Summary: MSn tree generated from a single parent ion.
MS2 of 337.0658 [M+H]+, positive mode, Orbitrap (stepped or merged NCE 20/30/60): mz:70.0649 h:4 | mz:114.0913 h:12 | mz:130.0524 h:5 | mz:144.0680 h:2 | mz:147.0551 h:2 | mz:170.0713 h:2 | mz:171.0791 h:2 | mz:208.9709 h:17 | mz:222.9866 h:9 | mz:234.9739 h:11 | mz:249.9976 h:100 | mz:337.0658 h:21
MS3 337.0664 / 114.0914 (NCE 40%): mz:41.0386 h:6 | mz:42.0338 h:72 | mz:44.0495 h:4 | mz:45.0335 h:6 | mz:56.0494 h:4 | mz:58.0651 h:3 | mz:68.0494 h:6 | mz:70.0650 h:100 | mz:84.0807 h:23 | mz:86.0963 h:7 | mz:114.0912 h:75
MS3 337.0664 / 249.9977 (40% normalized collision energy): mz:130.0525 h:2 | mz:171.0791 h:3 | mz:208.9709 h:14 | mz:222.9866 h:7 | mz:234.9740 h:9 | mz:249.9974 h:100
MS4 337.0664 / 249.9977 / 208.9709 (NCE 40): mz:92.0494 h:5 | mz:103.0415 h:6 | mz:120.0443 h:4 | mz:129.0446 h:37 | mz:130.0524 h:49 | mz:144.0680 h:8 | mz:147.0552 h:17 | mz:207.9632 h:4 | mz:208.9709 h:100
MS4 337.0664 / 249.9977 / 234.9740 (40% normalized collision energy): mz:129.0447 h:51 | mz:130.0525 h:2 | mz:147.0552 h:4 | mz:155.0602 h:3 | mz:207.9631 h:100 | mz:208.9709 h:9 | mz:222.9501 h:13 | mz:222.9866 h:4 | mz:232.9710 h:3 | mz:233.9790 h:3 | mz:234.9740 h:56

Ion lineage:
C14H18BrN4O+, minus C8H6BrN3 gives C6H12NO+
C14H18BrN4O+, minus C4H9NO gives C10H9BrN3+, minus C2H3N gives C8H6BrN2+
C14H18BrN4O+, minus C4H9NO gives C10H9BrN3+, minus CH3 gives C9H6BrN3+
Question: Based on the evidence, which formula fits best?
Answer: C14H17BrN4O
Question: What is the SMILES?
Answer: Brc1cnc(NCCN2CCOCC2)c2ncccc12
